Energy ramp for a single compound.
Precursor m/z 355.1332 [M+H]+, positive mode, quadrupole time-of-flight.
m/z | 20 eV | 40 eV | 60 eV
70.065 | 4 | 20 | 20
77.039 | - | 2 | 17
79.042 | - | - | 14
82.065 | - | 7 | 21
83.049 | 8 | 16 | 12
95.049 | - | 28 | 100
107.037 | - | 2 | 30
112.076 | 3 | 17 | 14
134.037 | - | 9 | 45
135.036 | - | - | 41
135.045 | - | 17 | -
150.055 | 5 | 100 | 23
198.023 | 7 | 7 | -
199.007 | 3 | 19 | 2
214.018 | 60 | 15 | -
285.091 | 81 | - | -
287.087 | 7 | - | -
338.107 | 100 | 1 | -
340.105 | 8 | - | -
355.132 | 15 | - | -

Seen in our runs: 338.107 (C16H20NO5S+) tops the low-energy scan, 95.049 (C6H7O+) tops the high-energy scan.
What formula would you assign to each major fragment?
338.107 C16H20NO5S+; 285.091 C12H17N2O4S+; 214.018 C8H8NO4S+; 199.007 C8H7O4S+; 150.055 C8H8NO2+; 135.045 C8H7O2+; 135.036 C4H9NO2S+; 134.037 C8H6O2+
Based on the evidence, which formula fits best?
C16H22N2O5S
Enter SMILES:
COc1ccc(S(=O)(=O)N(CC2CCOC2)C2CC2)cc1C(N)=O
